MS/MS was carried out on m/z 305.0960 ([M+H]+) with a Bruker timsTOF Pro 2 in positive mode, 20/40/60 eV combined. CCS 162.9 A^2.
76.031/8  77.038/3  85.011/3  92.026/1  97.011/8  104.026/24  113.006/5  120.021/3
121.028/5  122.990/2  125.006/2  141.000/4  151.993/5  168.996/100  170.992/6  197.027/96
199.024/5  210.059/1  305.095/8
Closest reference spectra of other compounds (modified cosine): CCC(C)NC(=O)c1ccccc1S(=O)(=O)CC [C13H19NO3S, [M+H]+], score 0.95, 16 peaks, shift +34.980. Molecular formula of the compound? C15H16N2O3S. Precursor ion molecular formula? C15H17N2O3S+. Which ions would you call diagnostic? 77.038 = phenyl. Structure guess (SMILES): CCS(=O)(=O)c1ccccc1C(=O)N(C)c1ccccn1.
